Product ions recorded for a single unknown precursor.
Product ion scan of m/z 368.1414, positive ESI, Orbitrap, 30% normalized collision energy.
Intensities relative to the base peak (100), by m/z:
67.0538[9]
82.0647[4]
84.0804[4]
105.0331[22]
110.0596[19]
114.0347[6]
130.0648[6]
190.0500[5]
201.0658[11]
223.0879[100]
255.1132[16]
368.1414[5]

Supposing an [M+H]+ ion, M works out to 368.1414 - 1.0073 = 367.1341 Da.
Of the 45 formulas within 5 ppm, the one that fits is C20H18FN3O3 (+2.5 ppm, RDBE 13).
Product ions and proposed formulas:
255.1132 C15H15N2O2+, loss of C5H4FNO
223.0879 C11H12FN2O2+, loss of C9H7NO
201.0658 C11H9N2O2+, loss of C9H10FNO
114.0347 C5H5FNO+, loss of C15H14N2O2
110.0596 C6H8NO+, loss of C14H11FN2O2
105.0331 C7H5O+, loss of C13H14FN3O2
67.0538 C5H7+, loss of C15H12FN3O3
Substructures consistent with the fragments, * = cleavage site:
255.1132 *CC1CCN(C(=O)c2cc(-c3ccccc3)on2)C1
223.0879 *C(=O)N1CCC(COc2ccc(F)cn2)C1
114.0347 *Oc1ccc(F)cn1
110.0596 *CC1CCN(C(*)=O)C1
Structure: c1cccc(-c2cc(C(=O)N3CCC(COc4ccc(F)cn4)C3)no2)c1 (C20H18FN3O3).
